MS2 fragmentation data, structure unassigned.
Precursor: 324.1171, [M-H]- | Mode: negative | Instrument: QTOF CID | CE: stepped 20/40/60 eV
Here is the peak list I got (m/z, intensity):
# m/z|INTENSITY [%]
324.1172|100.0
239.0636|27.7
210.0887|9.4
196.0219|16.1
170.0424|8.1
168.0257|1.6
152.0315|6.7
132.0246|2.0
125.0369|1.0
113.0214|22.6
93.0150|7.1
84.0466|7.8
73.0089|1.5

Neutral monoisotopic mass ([M-H]-): 324.1171 + 1.0073 = 325.1244 Da
Accurate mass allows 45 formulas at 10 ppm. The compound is C15H17F2N3O3 (+1.8 ppm, 8 rings plus double bonds).
Formulas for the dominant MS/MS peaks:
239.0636 C11H9F2N2O2-, loss of C4H7NO
210.0887 C9H12N3O3-, loss of C6H4F2
196.0219 C9H4F2NO2-, loss of C6H12N2O
170.0424 C8H6F2NO-, loss of C7H10N2O2
113.0214 C6H3F2-, loss of C9H13N3O3
Product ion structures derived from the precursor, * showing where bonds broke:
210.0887 *C(=O)NCC(=O)N1CCC(=O)N(C)CC1
196.0219 *C(=O)CNC(=O)c1ccc(F)c(F)c1
170.0424 *CNC(=O)c1ccc(F)c(F)c1
113.0214 *c1ccc(F)c(F)c1
Pretty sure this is 3,4-difluoro-N-[2-(4-methyl-5-oxo-1,4-diazepan-1-yl)-2-oxoethyl]benzamide, C15H17F2N3O3, SMILES CN1CCN(C(=O)CNC(=O)c2ccc(F)c(F)c2)CCC1=O.
